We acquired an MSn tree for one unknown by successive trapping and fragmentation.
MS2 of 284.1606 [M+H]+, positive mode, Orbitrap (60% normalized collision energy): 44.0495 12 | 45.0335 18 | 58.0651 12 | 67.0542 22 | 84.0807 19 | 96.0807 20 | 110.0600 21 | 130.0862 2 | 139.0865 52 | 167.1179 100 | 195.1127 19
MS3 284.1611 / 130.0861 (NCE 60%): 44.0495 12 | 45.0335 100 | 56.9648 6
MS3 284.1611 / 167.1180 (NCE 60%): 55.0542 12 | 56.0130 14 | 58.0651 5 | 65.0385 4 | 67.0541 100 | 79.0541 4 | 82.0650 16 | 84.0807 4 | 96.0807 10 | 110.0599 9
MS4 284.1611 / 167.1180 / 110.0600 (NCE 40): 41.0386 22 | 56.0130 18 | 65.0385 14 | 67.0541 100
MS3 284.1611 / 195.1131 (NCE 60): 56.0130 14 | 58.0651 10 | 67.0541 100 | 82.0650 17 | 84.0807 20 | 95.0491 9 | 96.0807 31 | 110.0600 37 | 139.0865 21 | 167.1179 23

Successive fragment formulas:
C13H22N3O4+, minus C7H10N2O2 gives C6H12NO2+
C13H22N3O4+, minus C4H7NO3 gives C9H15N2O+, minus C3H7N gives C6H8NO+
C13H22N3O4+, minus C3H7NO2 gives C10H15N2O2+
What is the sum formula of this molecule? C13H21N3O4
Structure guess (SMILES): COCC(=O)NCCCN1C(=O)NC2(CCCC2)C1=O
